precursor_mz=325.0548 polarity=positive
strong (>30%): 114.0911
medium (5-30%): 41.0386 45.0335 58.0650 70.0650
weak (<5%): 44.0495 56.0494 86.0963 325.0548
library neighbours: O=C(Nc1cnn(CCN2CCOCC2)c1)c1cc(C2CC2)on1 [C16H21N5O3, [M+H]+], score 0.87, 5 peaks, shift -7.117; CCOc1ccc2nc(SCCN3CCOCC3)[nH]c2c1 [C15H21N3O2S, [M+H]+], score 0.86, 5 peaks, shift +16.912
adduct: [M+H]+
formula: C14H17BrN2O2
smiles: OCCN(CCc1nc2cc(Br)ccc2o1)C1CC1
instrument: Orbitrap ID-X, MSn scans merged into one pseudo-MS2
collision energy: NCE 15/20/40/60 merged
